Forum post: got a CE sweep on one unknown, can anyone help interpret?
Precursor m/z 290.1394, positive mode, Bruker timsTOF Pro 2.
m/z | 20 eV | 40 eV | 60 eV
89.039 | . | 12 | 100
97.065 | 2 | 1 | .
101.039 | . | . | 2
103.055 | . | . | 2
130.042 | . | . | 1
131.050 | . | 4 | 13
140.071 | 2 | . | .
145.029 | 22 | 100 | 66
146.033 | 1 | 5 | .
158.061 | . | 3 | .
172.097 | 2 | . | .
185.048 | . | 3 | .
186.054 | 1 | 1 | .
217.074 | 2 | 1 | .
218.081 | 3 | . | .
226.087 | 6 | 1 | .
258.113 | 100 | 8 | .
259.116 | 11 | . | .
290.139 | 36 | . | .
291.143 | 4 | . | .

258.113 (C15H16NO3+) rules the low-energy spectrum, and 89.039 (C7H5+) rules the high-energy one.
{"adduct": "[M+H]+", "fragments": "258.113 C15H16NO3+; 145.029 C9H5O2+; 89.039 C7H5+", "formula": "C16H19NO4", "smiles": "c1cccc2cc(C(=O)N3CC(OC)CC3COC)oc12"}
